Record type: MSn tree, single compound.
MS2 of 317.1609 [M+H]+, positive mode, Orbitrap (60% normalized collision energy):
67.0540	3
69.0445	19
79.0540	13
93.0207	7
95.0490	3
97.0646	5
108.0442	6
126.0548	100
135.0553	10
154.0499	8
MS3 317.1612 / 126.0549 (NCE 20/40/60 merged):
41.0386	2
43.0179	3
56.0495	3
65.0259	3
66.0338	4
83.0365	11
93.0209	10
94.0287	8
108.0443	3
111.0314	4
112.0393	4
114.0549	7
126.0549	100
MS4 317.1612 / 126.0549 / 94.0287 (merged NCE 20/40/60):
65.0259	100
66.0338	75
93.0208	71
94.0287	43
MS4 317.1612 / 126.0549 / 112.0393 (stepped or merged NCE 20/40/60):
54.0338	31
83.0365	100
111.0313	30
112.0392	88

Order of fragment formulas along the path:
C16H21N4O3+, minus C10H13N3O gives C6H8NO2+, minus CH4O gives C5H4NO+
C16H21N4O3+, minus C10H13N3O gives C6H8NO2+, minus CH2 gives C5H6NO2+
1. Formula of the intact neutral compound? C16H20N4O3
2. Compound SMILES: COc1cccc(C(=O)NC2CC(Cn3ccnc3)CC2O)n1
